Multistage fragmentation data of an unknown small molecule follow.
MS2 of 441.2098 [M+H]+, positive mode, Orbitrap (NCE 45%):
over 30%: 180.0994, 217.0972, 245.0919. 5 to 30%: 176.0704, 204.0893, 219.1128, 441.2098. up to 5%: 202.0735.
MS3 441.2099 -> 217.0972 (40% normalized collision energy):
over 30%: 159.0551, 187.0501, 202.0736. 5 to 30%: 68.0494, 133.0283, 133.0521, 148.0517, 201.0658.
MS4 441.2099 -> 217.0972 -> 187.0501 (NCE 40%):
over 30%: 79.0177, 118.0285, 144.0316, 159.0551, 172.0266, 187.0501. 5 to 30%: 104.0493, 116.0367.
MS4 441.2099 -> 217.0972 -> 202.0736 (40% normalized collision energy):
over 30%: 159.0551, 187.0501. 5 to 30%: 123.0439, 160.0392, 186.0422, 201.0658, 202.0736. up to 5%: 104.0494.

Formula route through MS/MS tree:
C21H28F3N4O3+ -(C9H15F3N2O)-> C12H13N2O2+ -(C2H6)-> C10H7N2O2+
C21H28F3N4O3+ -(C9H15F3N2O)-> C12H13N2O2+ -(CH3)-> C11H10N2O2+
1. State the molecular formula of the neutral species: C21H27F3N4O3
2. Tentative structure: COc1ccc(OC)c(-c2cc(C(=O)NCC3CCN(CC(F)(F)F)CC3)n(C)n2)c1
